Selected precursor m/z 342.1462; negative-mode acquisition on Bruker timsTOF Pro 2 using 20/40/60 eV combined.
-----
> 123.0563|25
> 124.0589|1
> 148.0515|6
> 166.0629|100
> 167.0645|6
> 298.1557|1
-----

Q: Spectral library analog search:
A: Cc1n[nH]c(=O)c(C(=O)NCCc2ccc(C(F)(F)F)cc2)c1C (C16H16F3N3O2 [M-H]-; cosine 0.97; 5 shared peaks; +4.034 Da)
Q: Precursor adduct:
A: [M-H]-
Q: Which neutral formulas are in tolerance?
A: C18H21N3O4 (+0.8 ppm), C17H26ClNO4 (-4.5 ppm), C12H30N3O2PS2 (+5.2 ppm), C14H27ClFNO5 (-7.9 ppm); 52 CHNOPSFCl formulas within 10 ppm
Q: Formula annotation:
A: C18H21N3O4
Q: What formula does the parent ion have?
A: C18H20N3O4-
Q: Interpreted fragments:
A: 166.0629 C7H8N3O2-; 148.0515 C7H6N3O-; 123.0563 C6H7N2O-
Q: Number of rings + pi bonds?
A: 10
Q: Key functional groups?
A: carboxylic acid, amide, benzene ring
Q: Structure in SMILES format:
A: CCC(CNC(=O)c1c(C)c(C)n[nH]c1=O)(C(=O)O)c1ccccc1
